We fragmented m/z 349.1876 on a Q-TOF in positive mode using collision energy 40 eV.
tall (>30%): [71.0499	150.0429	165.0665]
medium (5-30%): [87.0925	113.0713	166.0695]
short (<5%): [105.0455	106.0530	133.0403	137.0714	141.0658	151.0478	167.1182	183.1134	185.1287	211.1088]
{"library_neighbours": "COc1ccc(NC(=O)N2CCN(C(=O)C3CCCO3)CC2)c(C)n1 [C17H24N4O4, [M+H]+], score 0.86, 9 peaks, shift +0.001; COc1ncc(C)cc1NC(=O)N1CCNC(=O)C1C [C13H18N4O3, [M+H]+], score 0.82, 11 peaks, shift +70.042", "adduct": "[M+H]+", "candidate_formulas": "C12H27F3N4O2S (-1.0 ppm), C17H24N4O4 (+1.6 ppm), C15H29N2O5P (-3.1 ppm), C11H25N8O3P (+4.6 ppm), C10H21FN10O3 (+6.1 ppm); 39 CHNOPSFCl formulas within 10 ppm", "formula": "C17H24N4O4", "rdbe": "8", "groups": "amide, methoxy, urea, pyridine, piperazine", "smiles": "COc1ncc(C)cc1NC(=O)N1CCN(C(=O)C2CCCO2)CC1"}
